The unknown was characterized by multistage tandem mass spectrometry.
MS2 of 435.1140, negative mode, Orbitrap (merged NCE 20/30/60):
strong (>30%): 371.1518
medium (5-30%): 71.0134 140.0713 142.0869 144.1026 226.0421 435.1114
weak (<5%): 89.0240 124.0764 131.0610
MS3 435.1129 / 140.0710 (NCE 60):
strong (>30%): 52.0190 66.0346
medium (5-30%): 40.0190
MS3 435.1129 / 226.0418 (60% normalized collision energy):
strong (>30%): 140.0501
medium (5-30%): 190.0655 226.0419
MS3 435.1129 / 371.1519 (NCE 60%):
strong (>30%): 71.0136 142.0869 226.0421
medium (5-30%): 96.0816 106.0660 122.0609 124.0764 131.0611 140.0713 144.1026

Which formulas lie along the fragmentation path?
C21H24ClN2O4S-, minus C7H15NO4S gives C14H9ClN-
C21H24ClN2O4S-, minus O2S gives C21H24ClN2O2-
ADDUCT: [M-H]-
FORMULA: C21H25ClN2O4S
CLASS: Lipids and lipid-like molecules > Fatty Acyls > Fatty acids and conjugates
SMILES: CN1c2ccccc2C(NCCCCCCC(=O)O)c2ccc(Cl)cc2S1(=O)=O
NAME: Tianeptine
